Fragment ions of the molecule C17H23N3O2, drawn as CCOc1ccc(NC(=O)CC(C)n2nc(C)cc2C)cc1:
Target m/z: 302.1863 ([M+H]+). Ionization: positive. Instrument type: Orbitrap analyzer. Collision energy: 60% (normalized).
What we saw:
-----
56.0492; 9 = C3H6N+
69.0331; 100 = C4H5O+
71.0851; 8
97.0756; 82 = C5H9N2+
108.0440; 20 = C6H6NO+
110.0596; 20 = C6H8NO+
123.0912; 15 = C7H11N2+
136.0753; 13 = C8H10NO+
138.0910; 20 = C8H12NO+
206.1174; 11 = C12H16NO2+
-----
